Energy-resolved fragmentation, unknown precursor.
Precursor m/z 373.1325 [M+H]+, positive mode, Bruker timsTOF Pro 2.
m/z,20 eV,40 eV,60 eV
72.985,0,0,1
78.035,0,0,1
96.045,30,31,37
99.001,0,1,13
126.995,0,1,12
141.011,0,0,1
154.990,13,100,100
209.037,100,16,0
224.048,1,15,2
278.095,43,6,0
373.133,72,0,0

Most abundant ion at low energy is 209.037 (C11H10ClO2+); at high energy it is 154.990 (C7H4ClO2+).
formula	C20H21ClN2O3
smiles	O=C(c1ccc(OC2CCC2)cc1Cl)N1CCC(Oc2ccncc2)C1
name	4-{[1-(2-chloro-4-cyclobutoxybenzoyl)pyrrolidin-3-yl]oxy}pyridine
